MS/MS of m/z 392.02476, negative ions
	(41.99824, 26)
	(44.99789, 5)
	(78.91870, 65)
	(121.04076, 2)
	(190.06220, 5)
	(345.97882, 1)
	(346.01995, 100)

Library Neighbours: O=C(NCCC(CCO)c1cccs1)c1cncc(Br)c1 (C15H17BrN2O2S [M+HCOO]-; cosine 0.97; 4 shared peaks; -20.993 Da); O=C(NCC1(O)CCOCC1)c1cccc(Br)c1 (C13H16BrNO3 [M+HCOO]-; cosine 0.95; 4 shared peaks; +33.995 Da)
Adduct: [M+HCOO]-
Neutral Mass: 347.0269
Formula: C15H14BrN3O2
Precursor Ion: C16H15BrN3O4-
Neutral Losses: CH2O2 (formic acid from the adduct) to 346.01995
Rdbe: 10
Smiles: O=C(NCCNC(=O)c1ccccc1Br)c1ccncc1
Instrument: Orbitrap ID-X
Collision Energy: NCE 15/20/60 merged
